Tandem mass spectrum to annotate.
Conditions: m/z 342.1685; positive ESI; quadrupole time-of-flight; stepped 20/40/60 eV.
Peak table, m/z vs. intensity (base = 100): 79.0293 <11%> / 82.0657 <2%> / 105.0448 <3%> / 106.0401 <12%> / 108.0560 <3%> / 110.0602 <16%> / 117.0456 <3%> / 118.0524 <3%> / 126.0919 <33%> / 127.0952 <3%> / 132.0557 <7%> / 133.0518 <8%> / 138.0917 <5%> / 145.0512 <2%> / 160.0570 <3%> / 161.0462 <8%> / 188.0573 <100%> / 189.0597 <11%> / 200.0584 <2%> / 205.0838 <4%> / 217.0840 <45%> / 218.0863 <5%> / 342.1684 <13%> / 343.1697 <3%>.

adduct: [M+H]+
fragments: 217.0840 C9H9N6O+, 205.0838 C8H9N6O+, 188.0573 C8H6N5O+, 138.0917 C8H12NO+, 132.0557 C7H6N3+, 126.0919 C7H12NO+, 110.0602 C6H8NO+, 79.0293 C4H3N2+
formula: C16H19N7O2
groups: urea, pyrazole, pyrimidine
smiles: n1(-c2ncccn2)cc(NC(=O)NCc2c(CC)noc2CC)cn1
name: 3-[(3,5-diethyl-1,2-oxazol-4-yl)methyl]-1-[1-(pyrimidin-2-yl)-1H-pyrazol-4-yl]urea
